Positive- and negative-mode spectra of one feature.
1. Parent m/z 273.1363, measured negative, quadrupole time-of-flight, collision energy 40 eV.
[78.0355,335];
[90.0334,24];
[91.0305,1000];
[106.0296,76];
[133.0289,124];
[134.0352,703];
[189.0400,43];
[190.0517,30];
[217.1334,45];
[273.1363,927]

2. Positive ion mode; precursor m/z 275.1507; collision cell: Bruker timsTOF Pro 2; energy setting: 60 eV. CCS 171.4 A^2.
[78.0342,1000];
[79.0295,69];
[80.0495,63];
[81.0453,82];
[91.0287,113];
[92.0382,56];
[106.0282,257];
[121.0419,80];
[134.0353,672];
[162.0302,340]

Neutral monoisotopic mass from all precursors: 274.1436 from 273.1363 as [M-H]-; 274.1434 from 275.1507 as [M+H]+.
- So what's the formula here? C14H18N4O2
- Fragmentation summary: from the [M+H]+ precursor, 162.0302 C7H4N3O2+; 134.0353 C6H4N3O+; 80.0495 C5H6N+; 78.0342 C5H4N+
- Proposed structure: O=C(NCC1CCCCC1)c1ccc2n[nH]c(=O)n2c1
